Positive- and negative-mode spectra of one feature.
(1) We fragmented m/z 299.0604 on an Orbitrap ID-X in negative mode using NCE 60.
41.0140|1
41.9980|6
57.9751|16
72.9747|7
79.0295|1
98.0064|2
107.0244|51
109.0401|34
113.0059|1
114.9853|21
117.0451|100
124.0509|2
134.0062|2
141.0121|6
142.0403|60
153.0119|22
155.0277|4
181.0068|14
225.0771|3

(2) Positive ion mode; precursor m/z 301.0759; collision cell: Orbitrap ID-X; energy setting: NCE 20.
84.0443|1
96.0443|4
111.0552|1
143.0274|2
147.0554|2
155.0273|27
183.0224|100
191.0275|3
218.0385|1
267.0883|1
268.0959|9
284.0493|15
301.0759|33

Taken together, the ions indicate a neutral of 300.0677 from 299.0604 as [M-H]-, 300.0686 from 301.0759 as [M+H]+.
Formula: C14H12N4O2S
Fragments: from the [M+H]+ precursor, 284.0493 C14H10N3O2S+, 183.0224 C7H7N2O2S+, 155.0273 C6H7N2OS+
Smiles: c1c(C)[nH]c(SCC(=O)Nc2ccccc2C#N)nc1=O
